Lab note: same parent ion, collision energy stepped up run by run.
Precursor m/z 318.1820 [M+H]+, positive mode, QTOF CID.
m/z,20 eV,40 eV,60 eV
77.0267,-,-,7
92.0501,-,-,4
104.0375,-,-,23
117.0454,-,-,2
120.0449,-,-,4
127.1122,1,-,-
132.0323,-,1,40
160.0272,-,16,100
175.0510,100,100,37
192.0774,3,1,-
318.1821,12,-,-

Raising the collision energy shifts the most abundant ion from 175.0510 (C9H7N2O2+) to 160.0272 (C8H4N2O2+).
FRAGMENTS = 175.0510 C9H7N2O2+; 160.0272 C8H4N2O2+; 132.0323 C7H4N2O+; 104.0375 C6H4N2+
FORMULA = C17H23N3O3
SMILES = N(C(=O)c1cnn2cccc(OC)c12)C(C)(C)C1CCCCO1
NAME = 4-methoxy-N-[2-(oxan-2-yl)propan-2-yl]pyrazolo[1,5-a]pyridine-3-carboxamide
